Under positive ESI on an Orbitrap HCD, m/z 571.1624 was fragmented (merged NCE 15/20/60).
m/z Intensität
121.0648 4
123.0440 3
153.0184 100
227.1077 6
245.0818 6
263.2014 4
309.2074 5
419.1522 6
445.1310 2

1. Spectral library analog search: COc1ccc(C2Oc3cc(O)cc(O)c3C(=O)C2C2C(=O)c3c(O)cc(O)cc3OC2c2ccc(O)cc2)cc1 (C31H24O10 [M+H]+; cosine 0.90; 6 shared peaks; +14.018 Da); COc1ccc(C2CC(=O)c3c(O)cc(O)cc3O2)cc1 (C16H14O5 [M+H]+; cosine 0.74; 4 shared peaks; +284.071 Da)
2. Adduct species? [M+H]+
3. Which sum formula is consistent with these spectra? C32H26O10
4. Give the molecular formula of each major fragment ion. 419.1522 C25H23O6+; 245.0818 C14H13O4+; 227.1077 C15H15O2+; 153.0184 C7H5O4+; 121.0648 C8H9O+
5. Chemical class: Flavonoids / Biflavonoids and polyflavonoids
6. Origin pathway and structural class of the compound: Shikimates and Phenylpropanoids > Flavonoids
7. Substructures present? ketone; phenol; methoxy; benzene ring
8. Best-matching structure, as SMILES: COc1ccc(C2Oc3cc(O)cc(O)c3C(=O)C2C2C(=O)c3c(O)cc(O)cc3OC2c2ccc(OC)cc2)cc1
9. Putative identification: (-)-CHAMAEJASMENIN B
10. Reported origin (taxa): Stellera chamaejasme, Wikstroemia sikokiana, Wikstroemia indica
